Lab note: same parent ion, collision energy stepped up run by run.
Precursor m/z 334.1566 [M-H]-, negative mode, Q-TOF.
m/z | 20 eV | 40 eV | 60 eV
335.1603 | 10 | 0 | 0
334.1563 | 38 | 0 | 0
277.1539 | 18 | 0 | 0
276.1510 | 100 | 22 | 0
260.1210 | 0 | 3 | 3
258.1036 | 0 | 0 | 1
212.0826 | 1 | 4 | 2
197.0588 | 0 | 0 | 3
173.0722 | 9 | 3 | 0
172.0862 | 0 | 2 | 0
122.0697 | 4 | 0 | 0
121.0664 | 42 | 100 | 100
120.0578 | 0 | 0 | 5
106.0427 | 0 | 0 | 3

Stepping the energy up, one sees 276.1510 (C18H18N3-) lose its lead to 121.0664 (C8H9O-).
1. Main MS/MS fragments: 276.1510 C18H18N3-, 121.0664 C8H9O-
2. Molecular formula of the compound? C20H21N3O2
3. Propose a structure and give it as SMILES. Cc1cccc(C)c1OCC(=O)Nc1cccc(-c2nccn2C)c1
